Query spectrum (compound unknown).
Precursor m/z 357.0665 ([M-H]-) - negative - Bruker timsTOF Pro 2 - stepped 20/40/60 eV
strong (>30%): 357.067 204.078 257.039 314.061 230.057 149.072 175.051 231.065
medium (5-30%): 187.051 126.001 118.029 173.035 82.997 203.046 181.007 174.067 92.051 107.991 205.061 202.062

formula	C16H14N4O4S
smiles	c1(-c2cccs2)nn(CC(=O)Nc2cccc(C(=O)NC)c2)c(=O)o1
